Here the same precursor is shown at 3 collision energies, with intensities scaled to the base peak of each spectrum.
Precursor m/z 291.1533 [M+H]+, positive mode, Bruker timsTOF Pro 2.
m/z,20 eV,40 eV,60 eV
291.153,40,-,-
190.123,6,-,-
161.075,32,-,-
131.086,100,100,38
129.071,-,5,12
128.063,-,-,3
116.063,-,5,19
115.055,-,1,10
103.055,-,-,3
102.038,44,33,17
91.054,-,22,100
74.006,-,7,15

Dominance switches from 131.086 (C10H11+) to 91.054 (C7H7+) across the collision energy range.
FRAGMENTS	161.075 C6H13N2OS+; 131.086 C10H11+; 129.071 C10H9+; 116.063 C9H8+; 102.038 C4H8NS+; 91.054 C7H7+; 74.006 C2H4NS+
FORMULA	C16H22N2OS
SMILES	CC1CC(NC(=O)CC2CSCCN2)c2ccccc21
NAME	N-(3-methyl-2,3-dihydro-1H-inden-1-yl)-2-(thiomorpholin-3-yl)acetamide
